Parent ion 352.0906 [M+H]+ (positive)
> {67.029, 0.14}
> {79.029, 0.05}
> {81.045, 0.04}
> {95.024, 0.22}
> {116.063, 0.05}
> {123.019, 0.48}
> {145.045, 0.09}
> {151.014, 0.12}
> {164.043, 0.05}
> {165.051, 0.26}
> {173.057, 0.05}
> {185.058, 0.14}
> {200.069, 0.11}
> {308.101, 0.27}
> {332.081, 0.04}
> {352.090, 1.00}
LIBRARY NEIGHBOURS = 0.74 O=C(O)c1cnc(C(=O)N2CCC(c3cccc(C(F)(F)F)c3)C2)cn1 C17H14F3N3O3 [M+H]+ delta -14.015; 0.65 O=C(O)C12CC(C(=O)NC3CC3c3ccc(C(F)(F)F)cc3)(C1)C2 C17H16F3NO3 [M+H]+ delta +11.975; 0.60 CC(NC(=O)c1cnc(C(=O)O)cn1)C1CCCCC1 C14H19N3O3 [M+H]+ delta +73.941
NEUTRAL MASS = 351.0831
CANDIDATE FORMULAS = C11H18N3O8P (+0.5 ppm), C16H12F3N3O3 (+0.7 ppm), C9H12F3N9OS (-1.2 ppm), C13H14ClN7O3 (-3.8 ppm); 107 CHNOPSFCl formulas within 10 ppm
FORMULA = C16H12F3N3O3
FRAGMENTS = 308.101 C15H13F3N3O+; 165.051 C10H7F2+; 123.019 C5H3N2O2+
SMILES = O=C(O)c1cnc(C(=O)N2CCc3cc(C(F)(F)F)ccc3C2)cn1
INSTRUMENT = Bruker timsTOF Pro 2
COLLISION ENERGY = 20/40/60 eV combined
CCS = 180.4
